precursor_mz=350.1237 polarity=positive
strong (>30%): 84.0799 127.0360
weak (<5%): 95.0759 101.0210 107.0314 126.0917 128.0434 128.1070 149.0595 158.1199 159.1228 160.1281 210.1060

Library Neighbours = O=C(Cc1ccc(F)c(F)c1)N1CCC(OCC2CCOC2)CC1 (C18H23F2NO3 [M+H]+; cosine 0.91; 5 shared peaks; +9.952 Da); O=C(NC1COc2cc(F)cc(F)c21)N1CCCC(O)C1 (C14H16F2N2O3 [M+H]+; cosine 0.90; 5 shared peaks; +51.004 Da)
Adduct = [M+H]+
Neutral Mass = 349.1159
Candidate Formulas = C15H21F2NO4S (+1.4 ppm), C11H25Cl2N3O5 (-2.0 ppm), C10H16F5N5O3 (-2.6 ppm), C11H20FN7OS2 (+2.7 ppm), C9H24ClN5O5S (-6.4 ppm); 76 CHNOPSFCl formulas within 10 ppm
Formula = C15H21F2NO4S
Smiles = COCC1CN(S(=O)(=O)Cc2c(F)cccc2F)CC(C)(C)O1
Instrument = Bruker timsTOF Pro 2
Collision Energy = 40 eV
Ccs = 170.8
